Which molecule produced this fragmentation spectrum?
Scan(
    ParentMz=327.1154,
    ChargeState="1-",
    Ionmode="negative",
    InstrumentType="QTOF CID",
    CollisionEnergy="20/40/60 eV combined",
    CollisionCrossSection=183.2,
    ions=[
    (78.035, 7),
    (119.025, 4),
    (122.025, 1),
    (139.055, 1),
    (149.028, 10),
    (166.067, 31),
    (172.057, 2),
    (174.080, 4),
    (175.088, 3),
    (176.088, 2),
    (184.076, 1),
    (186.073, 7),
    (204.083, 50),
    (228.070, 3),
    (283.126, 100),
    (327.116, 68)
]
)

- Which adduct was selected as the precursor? [M-H]-
- Determine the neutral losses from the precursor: CO2 (carbon dioxide) to 283.126
- Provide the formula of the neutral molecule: C18H17FN2O3
- Which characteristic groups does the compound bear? carboxylic acid, amide, benzene ring, pyridine, aryl fluoride
- Structure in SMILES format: O=C(O)c1ccnc(C(=O)N(Cc2ccc(F)cc2)CC2CC2)c1
